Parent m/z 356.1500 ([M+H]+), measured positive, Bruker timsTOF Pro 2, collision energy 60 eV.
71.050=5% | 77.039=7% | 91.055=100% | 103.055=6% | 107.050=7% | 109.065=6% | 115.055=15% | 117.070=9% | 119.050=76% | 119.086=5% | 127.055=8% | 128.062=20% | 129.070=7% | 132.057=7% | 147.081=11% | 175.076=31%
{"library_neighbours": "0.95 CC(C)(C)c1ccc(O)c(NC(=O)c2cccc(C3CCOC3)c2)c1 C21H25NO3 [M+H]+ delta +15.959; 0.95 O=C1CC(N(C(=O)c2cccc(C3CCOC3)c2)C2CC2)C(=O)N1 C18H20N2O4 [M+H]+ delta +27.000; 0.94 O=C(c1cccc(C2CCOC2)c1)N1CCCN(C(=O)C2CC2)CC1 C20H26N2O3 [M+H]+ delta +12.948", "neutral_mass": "355.1420", "candidate_formulas": "C20H21NO5 (+2.1 ppm), C18H23F2NO2S (+2.7 ppm), C9H20F2N9O2P (-5.2 ppm), C13H26FN3O3S2 (+7.8 ppm), C16H22F5NS (+9.6 ppm); 62 CHNOPSFCl formulas within 10 ppm", "formula": "C20H21NO5", "diagnostic_ions": "91.055 = benzyl/tropylium; 77.039 = phenyl", "rdbe": "11", "smiles": "COc1cccc(C(NC(=O)c2cccc(C3CCOC3)c2)C(=O)O)c1"}
